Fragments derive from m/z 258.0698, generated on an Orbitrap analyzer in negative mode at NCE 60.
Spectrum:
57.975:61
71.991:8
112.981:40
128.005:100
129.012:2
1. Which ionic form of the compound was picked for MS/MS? [M-H]-
2. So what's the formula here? C13H13N3OS
3. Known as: Necrostatin-1
4. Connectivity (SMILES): c1ccc2[nH]cc(CC3NC(=S)N(C)C3=O)c2c1
